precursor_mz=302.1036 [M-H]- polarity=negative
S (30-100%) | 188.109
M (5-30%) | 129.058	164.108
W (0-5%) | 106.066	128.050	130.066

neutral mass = 303.1107
formula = C16H17NO5
smiles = C(OC(C)C)c1cccc(NC(=O)c2cc(C(=O)O)co2)c1
name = 5-({3-[(propan-2-yloxy)methyl]phenyl}carbamoyl)furan-3-carboxylic acid
instrument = Bruker timsTOF Pro 2
collision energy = 40 eV
ccs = 188.7
